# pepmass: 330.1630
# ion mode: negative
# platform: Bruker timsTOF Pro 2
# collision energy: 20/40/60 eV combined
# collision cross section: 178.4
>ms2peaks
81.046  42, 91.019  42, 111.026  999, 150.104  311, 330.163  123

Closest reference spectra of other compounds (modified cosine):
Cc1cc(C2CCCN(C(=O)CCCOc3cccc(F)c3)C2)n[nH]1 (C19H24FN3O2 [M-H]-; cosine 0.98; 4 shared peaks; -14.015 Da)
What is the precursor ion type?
[M-H]-
Assigned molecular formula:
C18H22FN3O2
Major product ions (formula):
150.104 C8H12N3-; 111.026 C6H4FO-; 91.019 C6H3O-; 81.046 C4H5N2-
Report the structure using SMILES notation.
O(CCCC(=O)N1CCCC(c2ccn[nH]2)C1)c1cccc(F)c1
